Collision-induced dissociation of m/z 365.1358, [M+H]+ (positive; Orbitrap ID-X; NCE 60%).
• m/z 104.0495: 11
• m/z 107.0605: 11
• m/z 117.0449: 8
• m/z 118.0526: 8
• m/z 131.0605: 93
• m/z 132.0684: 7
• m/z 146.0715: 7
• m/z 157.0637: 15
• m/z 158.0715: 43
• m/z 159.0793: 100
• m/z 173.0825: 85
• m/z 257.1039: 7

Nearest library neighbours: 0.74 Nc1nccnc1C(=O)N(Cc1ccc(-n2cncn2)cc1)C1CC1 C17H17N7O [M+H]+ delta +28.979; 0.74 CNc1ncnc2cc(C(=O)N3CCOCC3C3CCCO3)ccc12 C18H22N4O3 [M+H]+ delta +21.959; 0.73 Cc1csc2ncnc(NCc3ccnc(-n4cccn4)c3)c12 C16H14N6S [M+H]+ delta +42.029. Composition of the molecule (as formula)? C18H16N6O3. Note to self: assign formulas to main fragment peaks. 173.0825 C9H9N4+, 158.0715 C9H8N3+, 146.0715 C8H8N3+, 132.0684 C8H8N2+, 131.0605 C8H7N2+, 118.0526 C7H6N2+, 117.0449 C7H5N2+, 107.0605 C6H7N2+. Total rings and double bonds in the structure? 14. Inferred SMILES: O=C(CCc1nc(-c2ccco2)no1)NCc1ccnc(-n2ccnc2)c1.
